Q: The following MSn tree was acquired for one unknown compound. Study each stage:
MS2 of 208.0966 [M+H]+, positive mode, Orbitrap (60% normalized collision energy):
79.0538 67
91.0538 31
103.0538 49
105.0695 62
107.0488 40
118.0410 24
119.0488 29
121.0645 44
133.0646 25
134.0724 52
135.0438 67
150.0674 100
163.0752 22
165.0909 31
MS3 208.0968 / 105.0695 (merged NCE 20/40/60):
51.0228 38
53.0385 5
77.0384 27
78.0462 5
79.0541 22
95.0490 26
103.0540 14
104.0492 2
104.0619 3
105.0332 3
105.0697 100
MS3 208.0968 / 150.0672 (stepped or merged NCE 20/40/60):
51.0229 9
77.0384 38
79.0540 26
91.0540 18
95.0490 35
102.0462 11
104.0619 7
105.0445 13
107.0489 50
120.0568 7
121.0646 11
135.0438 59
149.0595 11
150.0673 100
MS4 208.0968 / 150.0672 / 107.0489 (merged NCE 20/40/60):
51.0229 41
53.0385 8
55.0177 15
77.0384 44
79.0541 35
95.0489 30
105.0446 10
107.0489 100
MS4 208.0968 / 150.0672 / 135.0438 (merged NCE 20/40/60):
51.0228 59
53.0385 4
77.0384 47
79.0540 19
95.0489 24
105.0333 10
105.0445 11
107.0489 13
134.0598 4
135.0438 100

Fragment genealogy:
C11H14NO3+, minus C3H5NO3 gives C8H9+
C11H14NO3+, minus C2H4NO gives C9H10O2+, minus C2H3O gives C7H7O+
C11H14NO3+, minus C2H4NO gives C9H10O2+, minus CH3 gives C8H7O2+
Based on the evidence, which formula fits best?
C11H13NO3
Any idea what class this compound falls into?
Organoheterocyclic compounds > Isoquinolines and derivatives
Compound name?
Corydaldine
Annotation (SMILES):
COc1cc2c(cc1OC)C(=O)NCC2
Which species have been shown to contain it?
Aristolochia littoralis, Aristolochia elegans
